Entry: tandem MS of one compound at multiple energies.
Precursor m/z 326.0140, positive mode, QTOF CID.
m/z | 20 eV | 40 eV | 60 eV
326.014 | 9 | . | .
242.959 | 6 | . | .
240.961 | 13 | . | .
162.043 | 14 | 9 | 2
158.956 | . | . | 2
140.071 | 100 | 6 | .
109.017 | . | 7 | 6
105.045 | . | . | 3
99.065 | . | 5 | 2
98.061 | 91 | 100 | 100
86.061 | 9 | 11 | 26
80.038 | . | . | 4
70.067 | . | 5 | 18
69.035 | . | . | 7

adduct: [M+H]+
fragments: 240.961 C8H6BrN2O2+; 162.043 C8H6N2O2+; 98.061 C5H8NO+; 86.061 C4H8NO+; 70.067 C4H8N+
formula: C12H12BrN3O3
smiles: O=C1CCCN1CCc1nc(-c2ccc(Br)o2)no1
